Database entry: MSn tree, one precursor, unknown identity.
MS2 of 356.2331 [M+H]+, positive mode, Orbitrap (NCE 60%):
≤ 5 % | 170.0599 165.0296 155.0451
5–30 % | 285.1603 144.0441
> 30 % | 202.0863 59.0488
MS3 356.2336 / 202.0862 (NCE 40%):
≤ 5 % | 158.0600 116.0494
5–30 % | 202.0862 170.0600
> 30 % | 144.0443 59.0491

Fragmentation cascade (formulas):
C21H30N3O2+, minus C9H18N2 gives C12H12NO2+
{"formula": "C21H29N3O2", "smiles": "COCCn1cc(C(=O)N2CCCC2CN2CCCC2)c2ccccc21"}
